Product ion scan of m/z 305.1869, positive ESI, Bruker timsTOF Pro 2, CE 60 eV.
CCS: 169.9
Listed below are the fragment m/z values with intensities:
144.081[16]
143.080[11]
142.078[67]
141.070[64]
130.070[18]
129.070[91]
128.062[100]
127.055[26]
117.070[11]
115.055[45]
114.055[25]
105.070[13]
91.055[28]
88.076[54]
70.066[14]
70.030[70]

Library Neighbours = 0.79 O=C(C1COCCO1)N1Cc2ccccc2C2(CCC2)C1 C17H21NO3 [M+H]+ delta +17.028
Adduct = [M+H]+
Formula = C17H24N2O3
Smiles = CCC1(CNC(=O)N2CCOCC2)OCCc2ccccc21
